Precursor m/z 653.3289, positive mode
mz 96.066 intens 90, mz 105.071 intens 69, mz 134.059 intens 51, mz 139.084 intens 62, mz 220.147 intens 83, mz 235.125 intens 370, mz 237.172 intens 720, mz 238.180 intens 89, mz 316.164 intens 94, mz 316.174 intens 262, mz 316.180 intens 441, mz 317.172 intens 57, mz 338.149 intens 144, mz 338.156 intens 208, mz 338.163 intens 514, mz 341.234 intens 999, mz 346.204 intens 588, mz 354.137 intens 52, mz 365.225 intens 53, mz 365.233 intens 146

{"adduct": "[2M+Na]+", "formula": "C16H21N5O2", "precursor_ion": "C32H42N10NaO4+", "fragments": "134.059 C8H8NO+", "smiles": "CCn1cnnc1C1CN(C(=O)c2ccc(C)nc2C)CCO1", "instrument": "Bruker timsTOF Pro 2", "collision_energy": "40 eV"}
